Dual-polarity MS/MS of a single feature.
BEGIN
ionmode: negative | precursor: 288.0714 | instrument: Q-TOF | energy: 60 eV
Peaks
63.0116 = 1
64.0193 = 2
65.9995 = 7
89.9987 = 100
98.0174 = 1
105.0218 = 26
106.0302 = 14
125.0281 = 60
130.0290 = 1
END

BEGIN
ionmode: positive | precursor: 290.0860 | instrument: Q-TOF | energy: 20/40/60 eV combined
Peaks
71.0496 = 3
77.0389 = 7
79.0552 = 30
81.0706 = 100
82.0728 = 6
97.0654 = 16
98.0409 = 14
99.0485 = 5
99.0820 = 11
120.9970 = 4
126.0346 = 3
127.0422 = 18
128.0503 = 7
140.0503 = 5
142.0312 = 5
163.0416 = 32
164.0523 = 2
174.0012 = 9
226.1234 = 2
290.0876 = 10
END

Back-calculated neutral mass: 289.0787 from 288.0714 as [M-H]-, 289.0787 from 290.0860 as [M+H]+.
FORMULA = C12H16FNO4S
FRAGMENTS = from the [M-H]- precursor, 106.0302 C6H4NO-; 105.0218 C6H3NO-
SMILES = O=S(=O)(CC1CCCCO1)Nc1cc(O)cc(F)c1
NAME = N-(3-fluoro-5-hydroxyphenyl)-1-(oxan-2-yl)methanesulfonamide
